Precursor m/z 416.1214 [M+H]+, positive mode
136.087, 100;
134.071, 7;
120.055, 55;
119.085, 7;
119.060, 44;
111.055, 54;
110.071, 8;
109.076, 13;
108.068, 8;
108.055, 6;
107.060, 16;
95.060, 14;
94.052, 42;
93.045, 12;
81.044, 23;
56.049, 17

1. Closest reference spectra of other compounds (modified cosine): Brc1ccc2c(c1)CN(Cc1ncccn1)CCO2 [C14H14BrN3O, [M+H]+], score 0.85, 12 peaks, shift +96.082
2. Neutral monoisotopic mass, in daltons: 415.1144
3. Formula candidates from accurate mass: C11H14F5N9O3 (+0.4 ppm), C21H16F3N3O3 (-0.6 ppm), C10H23FN9O2PS2 (+0.8 ppm); 96 CHNOPSFCl formulas within 5 ppm
4. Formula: C21H16F3N3O3
5. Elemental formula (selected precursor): C21H17F3N3O3+
6. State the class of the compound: Benzoxazepines
7. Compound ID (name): Eleclazine
8. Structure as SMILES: O=C1c2cc(-c3ccc(OC(F)(F)F)cc3)ccc2OCCN1Cc1ncccn1
9. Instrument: Orbitrap ID-X
10. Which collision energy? NCE 60
